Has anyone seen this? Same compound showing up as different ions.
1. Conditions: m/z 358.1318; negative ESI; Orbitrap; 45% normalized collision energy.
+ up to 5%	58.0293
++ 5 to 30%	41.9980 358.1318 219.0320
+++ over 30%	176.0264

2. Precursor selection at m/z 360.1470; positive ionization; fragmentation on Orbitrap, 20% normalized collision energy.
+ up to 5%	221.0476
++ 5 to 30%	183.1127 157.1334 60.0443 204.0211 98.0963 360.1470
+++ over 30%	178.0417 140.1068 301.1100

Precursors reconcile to 359.1391 from 358.1318 as [M-H]-, 359.1397 from 360.1470 as [M+H]+.
formula	C19H22ClN3O2
fragments	from the [M-H]- precursor, 219.0320 C11H8ClN2O-; 58.0293 C2H4NO-; 41.9980 CNO-
smiles	CC(=O)NC1CCC(NC(=O)c2cc(-c3ccc(Cl)cc3)c[nH]2)CC1
